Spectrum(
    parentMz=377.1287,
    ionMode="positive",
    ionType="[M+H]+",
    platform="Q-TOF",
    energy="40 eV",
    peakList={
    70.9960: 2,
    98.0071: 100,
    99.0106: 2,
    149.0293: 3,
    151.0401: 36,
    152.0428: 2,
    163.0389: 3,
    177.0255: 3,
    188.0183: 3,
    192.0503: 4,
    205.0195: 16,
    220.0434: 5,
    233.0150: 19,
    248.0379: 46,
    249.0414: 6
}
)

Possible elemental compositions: C17H20N4O4S (+2.4 ppm), C15H17FN8OS (-4.2 ppm), C13H24Cl2F2N4O2 (-8.0 ppm), C17H17FN4O5 (+8.3 ppm), C15H25F4O2PS (-9.2 ppm); 129 CHNOPSFCl formulas within 10 ppm
What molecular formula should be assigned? C17H20N4O4S
Molecular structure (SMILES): COc1cc(C(=O)N2CCC(NC(N)=O)C2)ccc1OCc1cscn1
Assigned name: (1-{3-methoxy-4-[(1,3-thiazol-4-yl)methoxy]benzoyl}pyrrolidin-3-yl)urea
